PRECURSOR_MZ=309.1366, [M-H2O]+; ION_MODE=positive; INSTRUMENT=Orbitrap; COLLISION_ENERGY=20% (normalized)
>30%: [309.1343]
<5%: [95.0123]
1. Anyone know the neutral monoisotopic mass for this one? 327.1471
2. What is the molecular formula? C19H21NO4
3. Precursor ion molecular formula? C19H19NO3+
